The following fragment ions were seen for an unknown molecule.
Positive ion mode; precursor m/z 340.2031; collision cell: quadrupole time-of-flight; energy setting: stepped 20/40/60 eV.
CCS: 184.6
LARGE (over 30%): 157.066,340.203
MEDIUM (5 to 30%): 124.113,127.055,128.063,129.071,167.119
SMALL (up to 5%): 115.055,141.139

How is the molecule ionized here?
[M+H]+
Calc. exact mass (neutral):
339.1947
Any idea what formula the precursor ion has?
C20H26N3O2+
Dominant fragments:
167.119 C9H15N2O+, 157.066 C11H9O+, 141.139 C8H17N2+, 129.071 C10H9+, 128.063 C10H8+, 127.055 C10H7+, 124.113 C8H14N+
Write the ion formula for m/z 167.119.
C9H15N2O+
To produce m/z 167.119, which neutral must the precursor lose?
C11H11NO
What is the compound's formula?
C20H25N3O2
Ring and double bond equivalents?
10
Substructures:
tertiary amine; urea; benzene ring; piperidine; furan
Report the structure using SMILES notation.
C1CC(NC(=O)NC(c2ccccc2)c2ccco2)CCN1C1CC1
